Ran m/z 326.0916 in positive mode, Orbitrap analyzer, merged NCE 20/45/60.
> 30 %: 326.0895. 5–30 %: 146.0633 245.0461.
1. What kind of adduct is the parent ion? [M+H]+
2. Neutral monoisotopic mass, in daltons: 325.0843
3. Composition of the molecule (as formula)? C15H12ClN7
4. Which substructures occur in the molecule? benzene ring, pyrazole, pyrimidine, aryl chloride
5. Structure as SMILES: n1cnc(-n2nc(C)cc2N)c2cnn(-c3cccc(Cl)c3)c12
